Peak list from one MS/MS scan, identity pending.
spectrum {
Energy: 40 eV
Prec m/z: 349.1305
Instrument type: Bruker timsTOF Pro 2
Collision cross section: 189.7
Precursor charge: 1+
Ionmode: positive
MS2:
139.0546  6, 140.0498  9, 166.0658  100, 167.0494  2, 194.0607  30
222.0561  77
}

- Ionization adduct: [M+H]+
- So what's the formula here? C19H16N4O3
- Structure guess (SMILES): Cc1nc(CN(C)C(=O)c2cccc(Oc3ccc(C#N)cc3)c2)no1
